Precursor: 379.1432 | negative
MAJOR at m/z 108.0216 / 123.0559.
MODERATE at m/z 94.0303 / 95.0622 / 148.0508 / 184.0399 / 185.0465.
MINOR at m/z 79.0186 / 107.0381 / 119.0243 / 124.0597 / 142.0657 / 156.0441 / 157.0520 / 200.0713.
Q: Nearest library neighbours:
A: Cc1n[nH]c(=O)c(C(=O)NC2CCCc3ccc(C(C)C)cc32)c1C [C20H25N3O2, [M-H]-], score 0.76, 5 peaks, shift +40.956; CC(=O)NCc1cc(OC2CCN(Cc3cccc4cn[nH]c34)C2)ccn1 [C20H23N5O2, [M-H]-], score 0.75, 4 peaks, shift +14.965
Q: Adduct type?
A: [M-H]-
Q: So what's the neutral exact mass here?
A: 380.1485
Q: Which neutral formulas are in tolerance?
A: C20H20N4O4 (+5.3 ppm), C12H27F3N4O2S2 (-6.0 ppm), C14H22F6N2O3 (-7.9 ppm); 108 CHNOPSFCl formulas within 10 ppm
Q: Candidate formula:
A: C20H20N4O4
Q: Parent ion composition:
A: C20H19N4O4-
Q: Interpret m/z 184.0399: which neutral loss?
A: C9H13N3O2
Q: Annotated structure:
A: COc1cccc(Oc2ncccc2CNC(=O)c2c(C)c(C)n[nH]c2=O)c1
Q: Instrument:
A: Bruker timsTOF Pro 2
Q: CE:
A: 60 eV
Q: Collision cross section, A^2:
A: 191.7
